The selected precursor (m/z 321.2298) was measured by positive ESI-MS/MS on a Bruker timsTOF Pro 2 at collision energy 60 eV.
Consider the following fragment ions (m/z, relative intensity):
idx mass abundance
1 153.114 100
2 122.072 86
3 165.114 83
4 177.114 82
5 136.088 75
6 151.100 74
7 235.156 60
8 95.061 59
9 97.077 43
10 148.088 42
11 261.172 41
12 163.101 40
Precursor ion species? [M+H]+. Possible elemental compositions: C10H28N10S (+1.9 ppm), C17H28N4O2 (+4.1 ppm), C12H29ClN8 (+6.7 ppm), C12H26F2N8 (-7.3 ppm), C16H32O6 (+8.2 ppm); 12 CHNOPSFCl formulas within 10 ppm. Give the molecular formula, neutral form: C17H28N4O2. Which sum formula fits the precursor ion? C17H29N4O2+. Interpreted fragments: 165.114 C8H13N4+; 153.114 C7H13N4+; 122.072 C6H8N3+. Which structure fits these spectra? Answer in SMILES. Cc1cnc(N(C)CC2CCCO2)nc1N(C)CC1CCCO1.
